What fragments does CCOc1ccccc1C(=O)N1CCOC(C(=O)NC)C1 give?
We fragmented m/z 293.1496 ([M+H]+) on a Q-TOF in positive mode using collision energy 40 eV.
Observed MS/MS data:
strong (>30%): 121.029 121.066
medium (5-30%): 77.039 91.055 93.035 93.071 103.055 131.050 149.061
